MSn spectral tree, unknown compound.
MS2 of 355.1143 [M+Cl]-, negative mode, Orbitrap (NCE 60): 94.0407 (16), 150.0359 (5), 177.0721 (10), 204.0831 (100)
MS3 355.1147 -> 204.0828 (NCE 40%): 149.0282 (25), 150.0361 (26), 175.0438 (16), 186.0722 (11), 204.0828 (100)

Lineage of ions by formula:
C16H18ClF2N4O- -(C4H7ClFN3)-> C12H11FNO-
formula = C16H18F2N4O
smiles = CC(NC(=O)C1(c2ccc(F)cc2F)CCCC1)c1ncn[nH]1
